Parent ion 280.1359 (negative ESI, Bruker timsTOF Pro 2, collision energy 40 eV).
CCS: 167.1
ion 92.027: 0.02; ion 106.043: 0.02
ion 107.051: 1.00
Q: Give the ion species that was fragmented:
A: [M-H]-
Q: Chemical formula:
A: C15H20FNO3
Q: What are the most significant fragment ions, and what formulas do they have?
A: 107.051 C4H8FO2-
Q: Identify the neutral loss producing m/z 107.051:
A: C11H11NO
Q: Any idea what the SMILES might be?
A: Cc1cccc(OCCN2CCC(CF)(C(=O)O)C2)c1
Q: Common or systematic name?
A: 3-(fluoromethyl)-1-[2-(3-methylphenoxy)ethyl]pyrrolidine-3-carboxylic acid
